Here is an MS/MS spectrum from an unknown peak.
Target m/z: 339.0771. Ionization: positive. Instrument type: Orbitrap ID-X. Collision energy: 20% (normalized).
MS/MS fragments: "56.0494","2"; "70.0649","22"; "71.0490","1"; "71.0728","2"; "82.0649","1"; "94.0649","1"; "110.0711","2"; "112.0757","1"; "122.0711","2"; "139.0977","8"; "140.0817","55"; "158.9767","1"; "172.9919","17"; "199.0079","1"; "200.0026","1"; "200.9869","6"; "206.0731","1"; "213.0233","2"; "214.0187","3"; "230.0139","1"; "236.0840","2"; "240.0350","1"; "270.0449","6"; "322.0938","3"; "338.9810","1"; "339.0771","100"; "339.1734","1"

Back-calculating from [M+H]+, 339.0771 - 1.0073 yields a neutral mass of 338.0698 Da.
Accurate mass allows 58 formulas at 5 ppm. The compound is C15H16Cl2N4O (-0.9 ppm, 9 rings plus double bonds).
Observed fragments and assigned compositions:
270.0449 C13H14Cl2NO+, loss of C2H3N3
200.9869 C9H7Cl2O+, loss of C6H10N4
172.9919 C8H7Cl2+, loss of C7H10N4O
139.0977 C6H11N4+, loss of C9H6Cl2O
70.0649 C4H8N+, loss of C11H9Cl2N3O
These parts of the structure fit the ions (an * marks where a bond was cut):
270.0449 *CC1CN(C(=O)CCc2c(Cl)cccc2Cl)C1
200.9869 *C(=O)CCc1c(Cl)cccc1Cl
172.9919 *CCc1c(Cl)cccc1Cl
139.0977 *N1CC(Cn2ccnn2)C1
These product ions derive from O=C(CCc1c(Cl)cccc1Cl)N1CC(Cn2ccnn2)C1, molecular formula C15H16Cl2N4O.
